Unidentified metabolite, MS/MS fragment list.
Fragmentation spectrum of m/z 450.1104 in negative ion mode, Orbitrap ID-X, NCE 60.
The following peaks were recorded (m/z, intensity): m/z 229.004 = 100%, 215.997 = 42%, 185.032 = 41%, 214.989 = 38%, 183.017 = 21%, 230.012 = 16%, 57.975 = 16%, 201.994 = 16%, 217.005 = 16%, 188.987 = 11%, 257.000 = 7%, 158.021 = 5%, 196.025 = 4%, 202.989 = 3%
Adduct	[M-H]-
Formula	C21H20F3N3O3S
Smiles	COc1cc2c(cc1OC)CN(C(=O)CSc1nc(C)cc(C(F)(F)F)c1C#N)CC2
